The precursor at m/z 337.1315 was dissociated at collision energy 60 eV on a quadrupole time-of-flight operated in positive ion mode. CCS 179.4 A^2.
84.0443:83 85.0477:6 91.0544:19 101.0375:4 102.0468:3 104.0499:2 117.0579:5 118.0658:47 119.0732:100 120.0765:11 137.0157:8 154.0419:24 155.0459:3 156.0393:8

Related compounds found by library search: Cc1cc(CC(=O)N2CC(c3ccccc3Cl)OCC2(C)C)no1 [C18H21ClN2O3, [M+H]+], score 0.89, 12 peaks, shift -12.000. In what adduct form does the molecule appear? [M+H]+. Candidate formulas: C17H21ClN2O3 (+0.5 ppm), C18H16F4N2 (-2.2 ppm), C11H16N10OS (+3.9 ppm), C10H23F2N2O6P (-5.8 ppm); 66 CHNOPSFCl formulas within 10 ppm. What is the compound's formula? C17H21ClN2O3. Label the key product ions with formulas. 119.0732 C8H9N+; 118.0658 C8H8N+; 84.0443 C4H6NO+. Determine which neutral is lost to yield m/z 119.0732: C9H13ClNO3. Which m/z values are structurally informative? 91.0544 = benzyl/tropylium. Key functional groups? amide; lactam; benzene ring; morpholine; aryl chloride. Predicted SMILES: CC1(C)COC(c2cccc(Cl)c2)CN1C(=O)C1CCC(=O)N1.
